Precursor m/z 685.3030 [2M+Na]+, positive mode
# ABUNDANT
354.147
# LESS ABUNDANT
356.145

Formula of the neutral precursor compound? C14H25N3O4S
Which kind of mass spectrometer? Bruker timsTOF Pro 2
Which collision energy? 20 eV
Collision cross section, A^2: 263.9
